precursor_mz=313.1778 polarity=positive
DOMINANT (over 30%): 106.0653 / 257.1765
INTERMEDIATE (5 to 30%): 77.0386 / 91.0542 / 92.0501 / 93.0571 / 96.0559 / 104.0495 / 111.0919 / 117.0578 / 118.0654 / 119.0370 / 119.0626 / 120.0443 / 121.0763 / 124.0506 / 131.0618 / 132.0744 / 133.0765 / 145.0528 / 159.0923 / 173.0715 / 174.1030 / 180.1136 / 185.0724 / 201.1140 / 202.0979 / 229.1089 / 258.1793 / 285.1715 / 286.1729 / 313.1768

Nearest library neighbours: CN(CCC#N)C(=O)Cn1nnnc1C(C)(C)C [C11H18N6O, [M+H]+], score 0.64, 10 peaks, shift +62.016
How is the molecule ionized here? [M+H]+
Deduce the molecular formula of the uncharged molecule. C16H20N6O
What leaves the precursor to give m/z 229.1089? C4H8N2
Class-specific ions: 77.0386 = phenyl
Proposed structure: CC(C)(C)c1nnnn1CC(=O)N(CCC#N)c1ccccc1
Instrument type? Bruker timsTOF Pro 2
CE: stepped 20/40/60 eV
Collision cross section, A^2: 175.7
